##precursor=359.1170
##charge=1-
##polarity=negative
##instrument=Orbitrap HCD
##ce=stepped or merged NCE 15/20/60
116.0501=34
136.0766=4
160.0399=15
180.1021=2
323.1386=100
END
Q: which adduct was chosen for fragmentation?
[M+Cl]-
Molecular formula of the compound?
C19H20N2O3
What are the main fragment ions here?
323.1386 C19H19N2O3-, 160.0399 C9H6NO2-, 136.0766 C8H10NO-, 116.0501 C8H6N-
Class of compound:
Indolecarboxylic acids and derivatives
State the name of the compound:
dolasetron
SMILES:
O=C(OC1CC2CC3CC(C1)N2CC3=O)c1c[nH]c2ccccc12
